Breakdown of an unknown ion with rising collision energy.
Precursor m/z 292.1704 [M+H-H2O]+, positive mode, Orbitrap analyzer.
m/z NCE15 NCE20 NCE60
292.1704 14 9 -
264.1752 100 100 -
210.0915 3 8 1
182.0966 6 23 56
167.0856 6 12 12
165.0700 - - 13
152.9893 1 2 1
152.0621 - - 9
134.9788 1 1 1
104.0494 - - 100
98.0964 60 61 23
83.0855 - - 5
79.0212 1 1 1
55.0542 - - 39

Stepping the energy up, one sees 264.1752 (C19H22N+) lose its lead to 104.0494 (C7H6N+).
fragments	264.1752 C19H22N+, 182.0966 C13H12N+, 167.0856 C13H11+, 165.0700 C13H9+, 104.0494 C7H6N+, 98.0964 C6H12N+, 55.0542 C4H7+
formula	C20H23NO2
smiles	O=C(NC1CCCCC1)C(O)(c1ccccc1)c1ccccc1
name	Benzenamine, N-cyclohexyl-alpha-hydroxy-alpha-phenyl-
